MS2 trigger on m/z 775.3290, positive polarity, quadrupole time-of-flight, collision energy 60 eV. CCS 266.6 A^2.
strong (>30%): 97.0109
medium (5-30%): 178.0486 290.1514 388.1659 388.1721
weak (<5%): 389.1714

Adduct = [2M+H]+
Formula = C20H25N3O3S
Rdbe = 10
Groups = amide; tertiary amine; benzene ring; piperidine; thiophene
Smiles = C(N)(=O)COc1ccc(C(=O)NCC2CCN(Cc3cccs3)CC2)cc1
